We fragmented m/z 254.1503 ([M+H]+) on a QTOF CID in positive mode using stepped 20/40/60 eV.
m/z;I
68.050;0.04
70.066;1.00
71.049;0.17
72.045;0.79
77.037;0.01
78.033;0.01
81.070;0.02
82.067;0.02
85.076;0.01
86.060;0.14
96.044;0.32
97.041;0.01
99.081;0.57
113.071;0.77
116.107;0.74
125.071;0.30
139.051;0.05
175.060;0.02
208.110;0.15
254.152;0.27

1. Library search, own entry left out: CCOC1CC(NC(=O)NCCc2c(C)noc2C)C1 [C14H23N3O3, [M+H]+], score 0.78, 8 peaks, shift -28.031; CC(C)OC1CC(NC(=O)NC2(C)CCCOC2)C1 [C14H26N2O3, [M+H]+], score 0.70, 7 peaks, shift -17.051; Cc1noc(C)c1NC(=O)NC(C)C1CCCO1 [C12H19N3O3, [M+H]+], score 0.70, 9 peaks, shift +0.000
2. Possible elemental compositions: C12H19N3O3 (+1.5 ppm), C10H24NO4P (-5.0 ppm), C12H22ClF2N (+8.5 ppm); 9 CHNOPSFCl formulas within 10 ppm
3. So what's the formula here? C12H19N3O3
4. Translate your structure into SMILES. CCOC1CC(NC(=O)Nc2c(C)noc2C)C1
